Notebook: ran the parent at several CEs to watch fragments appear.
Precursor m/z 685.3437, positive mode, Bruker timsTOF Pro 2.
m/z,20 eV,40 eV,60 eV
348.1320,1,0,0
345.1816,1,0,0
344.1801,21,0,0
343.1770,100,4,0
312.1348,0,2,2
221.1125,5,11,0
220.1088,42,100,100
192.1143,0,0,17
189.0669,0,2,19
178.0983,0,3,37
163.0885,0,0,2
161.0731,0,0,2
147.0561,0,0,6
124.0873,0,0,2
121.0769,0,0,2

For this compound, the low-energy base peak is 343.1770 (C18H23N4O3+) and the high-energy base peak is 220.1088 (C11H14N3O2+).
adduct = [2M+H]+
formula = C18H22N4O3
smiles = Cc1ccc(O)c(NC(=O)C2CCC(=O)N(C)C2c2cnn(C)c2)c1
